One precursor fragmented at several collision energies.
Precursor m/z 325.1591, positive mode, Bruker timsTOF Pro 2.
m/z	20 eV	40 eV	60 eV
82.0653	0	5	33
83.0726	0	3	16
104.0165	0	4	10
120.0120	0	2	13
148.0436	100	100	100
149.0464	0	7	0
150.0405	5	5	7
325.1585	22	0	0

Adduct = [M+H]+
Formula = C16H24N2O3S
Smiles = N(C(=O)CN1CCS(=O)(=O)CC1)c1c(CC)cccc1CC
